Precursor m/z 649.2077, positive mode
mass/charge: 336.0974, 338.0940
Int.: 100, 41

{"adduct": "[2M+Na]+", "formula": "C15H20ClNO4", "rdbe": "6", "instrument": "Bruker timsTOF Pro 2", "collision_energy": "40 eV", "ccs": "257.2"}
